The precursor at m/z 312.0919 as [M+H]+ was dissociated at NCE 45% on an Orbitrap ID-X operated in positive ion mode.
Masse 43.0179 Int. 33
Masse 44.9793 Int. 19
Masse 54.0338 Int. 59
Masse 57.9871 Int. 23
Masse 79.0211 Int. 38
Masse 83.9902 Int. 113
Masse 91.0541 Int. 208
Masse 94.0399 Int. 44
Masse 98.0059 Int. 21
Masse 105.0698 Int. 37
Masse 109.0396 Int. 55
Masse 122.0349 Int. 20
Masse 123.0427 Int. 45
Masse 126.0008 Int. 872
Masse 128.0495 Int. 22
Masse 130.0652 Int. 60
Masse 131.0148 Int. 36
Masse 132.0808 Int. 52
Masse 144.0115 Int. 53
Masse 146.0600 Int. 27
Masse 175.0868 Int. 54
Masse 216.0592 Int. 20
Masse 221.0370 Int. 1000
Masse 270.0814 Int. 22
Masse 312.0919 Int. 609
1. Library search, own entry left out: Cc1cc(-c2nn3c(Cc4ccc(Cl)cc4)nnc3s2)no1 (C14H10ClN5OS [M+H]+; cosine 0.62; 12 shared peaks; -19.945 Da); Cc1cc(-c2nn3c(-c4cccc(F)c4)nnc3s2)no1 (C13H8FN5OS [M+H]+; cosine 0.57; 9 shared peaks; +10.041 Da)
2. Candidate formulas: C10H16F2N3O4P (-0.1 ppm), C15H13N5OS (+1.7 ppm), C11H18FNO6S (+2.4 ppm), C14H15ClFN3O2 (+3.0 ppm), C8H17ClF3N3O4 (-4.3 ppm); 26 CHNOPSFCl formulas within 5 ppm
3. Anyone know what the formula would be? C15H13N5OS
4. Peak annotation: 221.0370 C8H7N5OS+, 105.0698 C8H9+, 91.0541 C7H7+, 54.0338 C3H4N+
5. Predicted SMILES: Cc1cc(-c2nn3c(CCc4ccccc4)nnc3s2)no1
